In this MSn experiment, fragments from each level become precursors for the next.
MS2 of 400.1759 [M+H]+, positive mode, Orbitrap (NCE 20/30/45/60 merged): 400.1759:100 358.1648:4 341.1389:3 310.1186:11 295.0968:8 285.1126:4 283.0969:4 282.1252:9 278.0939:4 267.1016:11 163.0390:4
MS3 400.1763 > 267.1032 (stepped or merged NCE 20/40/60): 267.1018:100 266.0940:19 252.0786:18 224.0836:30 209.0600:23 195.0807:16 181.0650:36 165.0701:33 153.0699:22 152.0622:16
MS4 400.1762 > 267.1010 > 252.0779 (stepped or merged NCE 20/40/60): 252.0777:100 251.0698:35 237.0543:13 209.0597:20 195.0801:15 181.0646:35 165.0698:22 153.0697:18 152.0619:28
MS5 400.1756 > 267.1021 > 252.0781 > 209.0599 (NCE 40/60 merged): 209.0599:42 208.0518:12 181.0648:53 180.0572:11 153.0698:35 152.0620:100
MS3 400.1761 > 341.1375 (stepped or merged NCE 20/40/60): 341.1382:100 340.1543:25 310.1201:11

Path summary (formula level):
C22H26NO6+ -(C5H11NO3)-> C17H15O3+ -(CH3)-> C16H12O3+ -(C2H3O)-> C14H9O2+
C22H26NO6+ -(C2H5NO)-> C20H21O5+
Elemental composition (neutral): C22H25NO6. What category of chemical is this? Tropones. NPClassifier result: Alkaloids > Tyrosine alkaloids. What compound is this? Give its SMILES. COc1cc2c(c(OC)c1OC)-c1ccc(OC)c(=O)cc1C(NC(C)=O)CC2. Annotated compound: colchicine.
